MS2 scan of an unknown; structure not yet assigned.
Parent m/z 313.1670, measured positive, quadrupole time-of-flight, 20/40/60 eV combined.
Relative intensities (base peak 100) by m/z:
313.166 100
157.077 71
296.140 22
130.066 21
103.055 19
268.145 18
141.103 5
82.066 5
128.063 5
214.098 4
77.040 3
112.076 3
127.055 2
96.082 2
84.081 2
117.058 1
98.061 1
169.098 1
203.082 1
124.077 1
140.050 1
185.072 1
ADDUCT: [M+H]+
PRECURSOR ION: C17H21N4O2+
NEUTRAL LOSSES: H3N (ammonia) to 296.140; CH3NO (formamide (or NH3 + CO)) to 268.145
FORMULA: C17H20N4O2
RDBE: 10
GROUPS: amide, benzene ring, piperidine, pyrazole
SMILES: NC(=O)C1CCN(C(=O)Cn2cc(-c3ccccc3)cn2)CC1
